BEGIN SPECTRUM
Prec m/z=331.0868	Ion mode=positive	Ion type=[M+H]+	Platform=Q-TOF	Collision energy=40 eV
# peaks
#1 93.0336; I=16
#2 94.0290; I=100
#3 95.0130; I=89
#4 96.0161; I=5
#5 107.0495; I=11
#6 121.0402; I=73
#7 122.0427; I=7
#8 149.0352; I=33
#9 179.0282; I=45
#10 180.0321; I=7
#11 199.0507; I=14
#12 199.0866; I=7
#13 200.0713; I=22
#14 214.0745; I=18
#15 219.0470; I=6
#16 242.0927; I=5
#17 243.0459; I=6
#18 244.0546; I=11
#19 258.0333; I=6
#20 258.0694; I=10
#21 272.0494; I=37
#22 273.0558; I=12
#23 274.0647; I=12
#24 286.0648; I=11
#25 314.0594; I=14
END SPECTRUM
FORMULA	C15H14N4O3S
SMILES	COc1ccc(-n2c(SCC(N)=O)nnc2-c2ccco2)cc1
NAME	2-{[5-(furan-2-yl)-4-(4-methoxyphenyl)-4H-1,2,4-triazol-3-yl]sulfanyl}acetamide
